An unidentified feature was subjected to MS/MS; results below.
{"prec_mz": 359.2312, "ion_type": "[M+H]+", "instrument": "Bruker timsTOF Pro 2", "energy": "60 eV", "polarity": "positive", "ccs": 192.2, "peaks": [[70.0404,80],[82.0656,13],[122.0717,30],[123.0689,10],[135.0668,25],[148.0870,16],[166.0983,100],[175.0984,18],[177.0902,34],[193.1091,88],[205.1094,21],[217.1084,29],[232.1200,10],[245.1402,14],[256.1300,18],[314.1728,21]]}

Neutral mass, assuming [M+H]+: 359.2312 - 1.0073 = 358.2239 Da.
Filtering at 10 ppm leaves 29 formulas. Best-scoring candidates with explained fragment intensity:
C14H27FN8O2 -0.5 ppm, 79%
C15H31N6O2P -1.9 ppm, 75%
C17H26N8O +2.7 ppm, 100%
C16H30N4O5 +6.4 ppm, 59%
C14H30N8OS -6.7 ppm, 75%
Fragment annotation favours C17H26N8O, with a +2.7 ppm error and RDBE of 9.
Fragment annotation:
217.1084 C11H13N4O+, loss of C6H14N4
193.1091 C9H13N4O+, loss of C8H14N4
166.0983 C8H12N3O+, loss of C9H15N5
122.0717 C6H8N3+, loss of C11H19N5O
70.0404 C2H4N3+, loss of C15H23N5O
Substructure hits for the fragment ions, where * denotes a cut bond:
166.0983 *c1cc(N2CC(O)CC2*)ncn1
122.0717 *CC1(n2nccn2)CC1
70.0404 *n1nccn1
Structure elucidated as CN(C)CC1CC(O)CN1c1cc(NCC2(n3nccn3)CC2)ncn1; its formula is C17H26N8O.
